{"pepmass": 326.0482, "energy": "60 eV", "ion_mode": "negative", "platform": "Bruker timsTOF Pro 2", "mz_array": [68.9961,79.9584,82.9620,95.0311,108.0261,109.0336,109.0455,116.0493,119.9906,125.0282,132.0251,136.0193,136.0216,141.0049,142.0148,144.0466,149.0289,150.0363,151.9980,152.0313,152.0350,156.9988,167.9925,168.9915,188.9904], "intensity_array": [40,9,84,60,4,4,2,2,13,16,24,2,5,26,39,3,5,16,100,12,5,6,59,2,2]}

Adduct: [M-H]-
Neutral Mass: 327.0552
Candidate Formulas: C12H13F4NO3S (+0.8 ppm), C17H13NO4S (-3.2 ppm), C15H12F3NO2S (+4.3 ppm), C7H12Cl2FN9O (+8.8 ppm), C14H12ClF2N3O2 (-9.6 ppm); 79 CHNOPSFCl formulas within 10 ppm
Formula: C12H13F4NO3S
Smiles: O=S(=O)(c1cc(F)ccc1NCC1(O)CCC1)C(F)(F)F
